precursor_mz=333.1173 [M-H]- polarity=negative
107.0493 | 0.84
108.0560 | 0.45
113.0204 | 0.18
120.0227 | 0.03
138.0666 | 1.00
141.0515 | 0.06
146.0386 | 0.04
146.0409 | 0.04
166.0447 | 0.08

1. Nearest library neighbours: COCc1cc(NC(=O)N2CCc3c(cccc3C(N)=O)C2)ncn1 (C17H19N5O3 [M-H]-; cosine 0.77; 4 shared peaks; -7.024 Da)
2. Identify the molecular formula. C16H16F2N4O2
3. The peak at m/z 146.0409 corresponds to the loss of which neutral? C7H10FN3O2
4. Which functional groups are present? methoxy, urea, benzene ring, pyrimidine, aryl fluoride
5. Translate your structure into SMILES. COCc1cc(NC(=O)N2CCc3c(F)cc(F)cc3C2)ncn1
6. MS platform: Bruker timsTOF Pro 2
7. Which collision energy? 60 eV
8. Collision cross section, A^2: 182.0
